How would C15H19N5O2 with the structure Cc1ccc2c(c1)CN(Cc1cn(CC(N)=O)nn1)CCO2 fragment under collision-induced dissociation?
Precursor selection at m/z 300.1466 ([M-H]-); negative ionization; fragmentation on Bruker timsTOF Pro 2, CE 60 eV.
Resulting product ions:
78.0371 3
93.0467 3
105.0344 14
106.0422 6
107.0502 100
117.0345 3
132.0443 5
144.0537 4
Ion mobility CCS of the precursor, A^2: 172.2
